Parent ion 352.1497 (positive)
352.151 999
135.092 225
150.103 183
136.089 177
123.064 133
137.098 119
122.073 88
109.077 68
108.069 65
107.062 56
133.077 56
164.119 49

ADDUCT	[M+H]+
CANDIDATE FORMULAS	C8H24F2N7O2PS (+1.8 ppm), C17H22FN3O2S (+2.1 ppm), C12H22F5N3OS (+5.8 ppm); 65 CHNOPSFCl formulas within 10 ppm
FORMULA	C17H22FN3O2S
PRECURSOR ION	C17H23FN3O2S+
FRAGMENTS	150.103 C8H12N3+; 135.092 C8H11N2+; 133.077 C8H9N2+
RDBE	8
SMILES	Cc1ccc(CS(=O)(=O)N(C)C2CCCc3c2cnn3C)cc1F
INSTRUMENT	Bruker timsTOF Pro 2
COLLISION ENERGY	20/40/60 eV combined
CCS	177.9
